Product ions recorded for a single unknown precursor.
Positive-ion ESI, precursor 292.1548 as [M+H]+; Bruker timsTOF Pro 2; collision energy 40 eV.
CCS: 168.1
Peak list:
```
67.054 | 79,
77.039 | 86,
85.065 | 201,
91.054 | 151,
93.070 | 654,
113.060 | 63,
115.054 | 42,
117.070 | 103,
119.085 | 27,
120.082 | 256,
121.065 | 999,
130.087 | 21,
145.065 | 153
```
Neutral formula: C16H21NO4
Compound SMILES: C1CC(C(=O)NC(CC(=O)O)c2ccccc2C)CCO1
